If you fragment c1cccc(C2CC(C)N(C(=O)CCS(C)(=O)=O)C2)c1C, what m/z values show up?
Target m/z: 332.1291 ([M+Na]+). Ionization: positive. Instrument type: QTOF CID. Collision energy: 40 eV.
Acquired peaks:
mz,intensity,formula
82.028,13,C4H4NO+
91.055,100,C7H7+
105.069,13,C8H9+
108.047,7,C3H10NOS+
116.063,20,
127.043,7,
129.066,6,
129.073,8,
130.079,6,
131.084,24,C10H11+
132.091,13,
161.079,8,C8H12NNaO+
193.099,6,
205.055,6,C11H11NOS+
219.071,7,C12H13NOS+
262.067,11,
262.078,8,
CCS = 185.1
